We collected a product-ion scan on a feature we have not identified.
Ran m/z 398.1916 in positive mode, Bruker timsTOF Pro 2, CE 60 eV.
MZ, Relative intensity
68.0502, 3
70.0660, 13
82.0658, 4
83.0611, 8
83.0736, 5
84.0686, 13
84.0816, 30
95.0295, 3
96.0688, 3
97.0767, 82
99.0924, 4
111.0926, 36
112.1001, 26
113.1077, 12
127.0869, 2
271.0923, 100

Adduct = [M+H]+
Formula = C19H28FN3O3S
Groups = amide; tertiary amine; sulfonamide; benzene ring; piperazine; aryl fluoride
Smiles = C1CN(S(=O)(=O)c2cccc(F)c2)CCN1C(C)C(=O)NC1CCCCC1
